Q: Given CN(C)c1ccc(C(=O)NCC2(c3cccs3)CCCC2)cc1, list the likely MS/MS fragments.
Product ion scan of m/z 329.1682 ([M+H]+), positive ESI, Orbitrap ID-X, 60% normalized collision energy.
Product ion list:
97.0102;10 <C5H5S+>
120.0804;6 <C8H10N+>
148.0752;100 <C9H10NO+>
